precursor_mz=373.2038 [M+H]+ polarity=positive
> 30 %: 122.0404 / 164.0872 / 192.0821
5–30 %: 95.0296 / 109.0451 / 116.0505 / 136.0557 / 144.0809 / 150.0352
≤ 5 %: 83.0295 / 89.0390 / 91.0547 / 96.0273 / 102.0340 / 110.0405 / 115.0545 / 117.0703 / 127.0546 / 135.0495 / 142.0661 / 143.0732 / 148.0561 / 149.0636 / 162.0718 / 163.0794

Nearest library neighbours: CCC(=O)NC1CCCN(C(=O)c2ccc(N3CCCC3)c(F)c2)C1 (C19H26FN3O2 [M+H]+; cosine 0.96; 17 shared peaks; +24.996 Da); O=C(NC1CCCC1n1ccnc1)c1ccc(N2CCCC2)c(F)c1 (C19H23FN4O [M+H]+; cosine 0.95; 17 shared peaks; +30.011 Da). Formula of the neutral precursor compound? C20H25FN4O2. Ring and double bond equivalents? 10. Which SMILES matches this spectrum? CCc1n[nH]c(=O)c(CNC(=O)c2ccc(N3CCCC3)c(F)c2)c1CC. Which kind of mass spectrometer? Bruker timsTOF Pro 2. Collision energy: 60 eV. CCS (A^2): 196.8.
